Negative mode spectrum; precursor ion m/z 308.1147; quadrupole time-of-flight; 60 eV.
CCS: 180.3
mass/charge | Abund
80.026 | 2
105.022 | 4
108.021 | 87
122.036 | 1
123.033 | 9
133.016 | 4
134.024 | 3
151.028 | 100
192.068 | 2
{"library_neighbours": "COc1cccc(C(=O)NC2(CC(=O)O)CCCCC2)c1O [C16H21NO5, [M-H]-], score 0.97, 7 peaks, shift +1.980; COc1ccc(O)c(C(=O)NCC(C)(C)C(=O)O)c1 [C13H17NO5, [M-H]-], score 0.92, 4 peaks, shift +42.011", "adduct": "[M-H]-", "candidate_formulas": "C13H19ClF3N3 (+0.1 ppm), C15H19NO6 (+2.4 ppm), C13H16FN5O3 (-5.6 ppm); 28 CHNOPSFCl formulas within 10 ppm", "formula": "C15H19NO6", "fragments": "151.028 C7H5NO3-, 123.033 C6H5NO2-, 108.021 C6H4O2-", "smiles": "COc1cccc(C(=O)NC2(CC(=O)O)CCOCC2)c1O"}
